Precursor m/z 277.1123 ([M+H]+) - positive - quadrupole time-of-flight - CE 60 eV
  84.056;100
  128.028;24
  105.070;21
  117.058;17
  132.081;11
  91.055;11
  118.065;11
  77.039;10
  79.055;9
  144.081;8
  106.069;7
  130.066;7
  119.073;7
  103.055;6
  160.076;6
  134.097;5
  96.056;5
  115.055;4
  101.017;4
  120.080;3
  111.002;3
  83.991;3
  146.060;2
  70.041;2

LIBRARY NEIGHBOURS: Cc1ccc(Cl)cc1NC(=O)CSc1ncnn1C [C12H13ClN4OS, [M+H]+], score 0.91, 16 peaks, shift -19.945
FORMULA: C13H16N4OS
PRECURSOR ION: C13H17N4OS+
DIAGNOSTIC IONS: 77.039 = phenyl
SMILES: n1cnc(SCC(=O)Nc2cccc(C)c2C)n1C
